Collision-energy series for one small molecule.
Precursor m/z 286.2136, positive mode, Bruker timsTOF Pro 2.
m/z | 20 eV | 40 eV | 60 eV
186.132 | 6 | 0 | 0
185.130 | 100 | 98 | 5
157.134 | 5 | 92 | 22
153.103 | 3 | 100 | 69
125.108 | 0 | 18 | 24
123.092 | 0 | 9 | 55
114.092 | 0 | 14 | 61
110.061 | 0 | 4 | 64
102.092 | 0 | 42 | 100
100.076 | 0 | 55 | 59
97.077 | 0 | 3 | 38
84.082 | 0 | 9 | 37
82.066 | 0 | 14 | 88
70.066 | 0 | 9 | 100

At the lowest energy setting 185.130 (C9H17N2O2+) is the base peak; at the highest, 102.092 (C5H12NO+) is.
- Identify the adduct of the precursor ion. [M+H]+
- Assigned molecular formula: C14H27N3O3
- SMILES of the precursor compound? COCCN1CCN(C(C)C(=O)N(C)C(C)C)CC1=O
